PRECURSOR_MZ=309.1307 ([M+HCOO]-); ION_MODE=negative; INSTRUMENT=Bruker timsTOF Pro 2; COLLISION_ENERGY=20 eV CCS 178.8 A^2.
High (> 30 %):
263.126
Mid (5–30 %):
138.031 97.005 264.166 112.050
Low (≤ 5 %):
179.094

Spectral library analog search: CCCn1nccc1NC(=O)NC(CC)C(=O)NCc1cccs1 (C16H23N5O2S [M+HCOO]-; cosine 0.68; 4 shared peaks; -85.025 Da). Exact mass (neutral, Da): 264.1335. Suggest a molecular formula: C11H16N6O2. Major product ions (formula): 263.126 C11H15N6O2-; 179.094 C8H11N4O-; 138.031 C5H4N3O2-; 112.050 C4H6N3O-. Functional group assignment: urea, pyrazole. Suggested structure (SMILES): Cn1nc(CC)cc1NC(=O)NCc1nc(C)no1.
